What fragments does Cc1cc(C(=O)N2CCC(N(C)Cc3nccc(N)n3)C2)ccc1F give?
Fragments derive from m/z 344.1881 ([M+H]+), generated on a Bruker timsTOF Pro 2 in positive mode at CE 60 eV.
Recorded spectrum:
83.029 14
96.045 3 C5H6NO+
96.056 16 C4H6N3+
109.045 100 C7H6F+
123.064 9
137.040 87 C8H6FO+
Ion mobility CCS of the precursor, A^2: 181.3
